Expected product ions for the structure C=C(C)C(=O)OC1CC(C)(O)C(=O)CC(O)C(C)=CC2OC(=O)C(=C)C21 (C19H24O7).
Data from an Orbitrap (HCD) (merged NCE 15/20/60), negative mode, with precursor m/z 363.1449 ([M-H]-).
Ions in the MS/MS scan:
tall [30-100%]: [85.0292, 277.1068]
medium [5-30%]: [181.0502, 215.1069, 259.0962]
short [0-5%]: [197.0964]
